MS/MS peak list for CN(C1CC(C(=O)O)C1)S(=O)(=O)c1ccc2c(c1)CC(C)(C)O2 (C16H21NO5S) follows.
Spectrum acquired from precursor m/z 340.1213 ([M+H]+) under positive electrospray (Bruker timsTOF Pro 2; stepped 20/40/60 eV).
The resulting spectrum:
77.0393:0.043, 84.0815:0.078, 91.0550:0.278, 103.0549:0.042, 104.0625:0.040, 107.0498:0.051, 112.0762:0.408, 117.0704:0.085, 119.0861:0.140, 132.0574:0.060, 147.0810:0.472, 163.0758:0.270, 175.0871:0.046, 211.0431:1.000, 322.1116:0.072, 340.1224:0.091
